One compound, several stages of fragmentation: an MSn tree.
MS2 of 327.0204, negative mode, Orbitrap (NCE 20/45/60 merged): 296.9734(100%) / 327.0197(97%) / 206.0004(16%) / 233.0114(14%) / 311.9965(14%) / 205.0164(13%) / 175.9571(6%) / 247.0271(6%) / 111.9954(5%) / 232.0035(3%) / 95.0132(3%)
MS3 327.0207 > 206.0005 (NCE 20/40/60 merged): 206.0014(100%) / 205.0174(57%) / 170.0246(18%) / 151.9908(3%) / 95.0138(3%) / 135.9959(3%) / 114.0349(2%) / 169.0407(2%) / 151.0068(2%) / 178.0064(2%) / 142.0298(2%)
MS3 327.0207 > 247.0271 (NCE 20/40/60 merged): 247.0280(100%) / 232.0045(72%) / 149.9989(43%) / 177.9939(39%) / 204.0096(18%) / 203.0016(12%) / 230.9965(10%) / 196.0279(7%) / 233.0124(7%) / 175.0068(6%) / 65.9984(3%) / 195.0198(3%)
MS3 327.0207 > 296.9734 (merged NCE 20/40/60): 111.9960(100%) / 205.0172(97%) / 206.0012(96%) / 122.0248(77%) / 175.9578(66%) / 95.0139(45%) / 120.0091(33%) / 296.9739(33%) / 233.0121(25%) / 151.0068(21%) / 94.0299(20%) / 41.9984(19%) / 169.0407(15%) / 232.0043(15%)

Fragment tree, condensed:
C13H12ClN2O4S- -(C2H6)-> C11H6ClN2O4S-
1. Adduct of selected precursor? [M-H]-
2. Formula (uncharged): C13H13ClN2O4S
3. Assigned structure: COc1ccc(OC)c(NS(=O)(=O)c2ccc(Cl)nc2)c1
